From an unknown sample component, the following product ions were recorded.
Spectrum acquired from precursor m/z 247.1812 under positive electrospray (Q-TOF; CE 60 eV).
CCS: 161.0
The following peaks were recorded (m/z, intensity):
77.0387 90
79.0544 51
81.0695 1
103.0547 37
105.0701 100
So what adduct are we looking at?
[M+H]+
Elemental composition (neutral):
C15H22N2O
Top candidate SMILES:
C1CCCC(NCc2cccc(C)c2)(C(N)=O)C1
